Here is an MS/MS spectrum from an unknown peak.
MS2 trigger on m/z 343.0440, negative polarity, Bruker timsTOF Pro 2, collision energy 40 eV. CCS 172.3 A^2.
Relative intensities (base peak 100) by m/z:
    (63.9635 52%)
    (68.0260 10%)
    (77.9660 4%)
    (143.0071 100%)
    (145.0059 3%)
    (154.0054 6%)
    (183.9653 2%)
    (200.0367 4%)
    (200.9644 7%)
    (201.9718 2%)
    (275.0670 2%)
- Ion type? [M-H]-
- What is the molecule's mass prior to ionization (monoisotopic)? 344.0510
- What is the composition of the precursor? C13H13ClFN4O2S-
- Which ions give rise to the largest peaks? 143.0071 C7H5ClF-; 77.9660 NO2S-; 68.0260 C2H2N3-; 63.9635 O2S-
- Identify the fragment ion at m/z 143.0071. C7H5ClF-
- Single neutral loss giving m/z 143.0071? C6H8N4O2S
- Neutral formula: C13H14ClFN4O2S
- How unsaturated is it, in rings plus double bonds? 8
- Detected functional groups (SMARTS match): sulfonamide, benzene ring, aryl fluoride, aryl chloride
- Connectivity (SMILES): O=S(=O)(Cc1cc(Cl)ccc1F)NC1CCCn2ncnc21
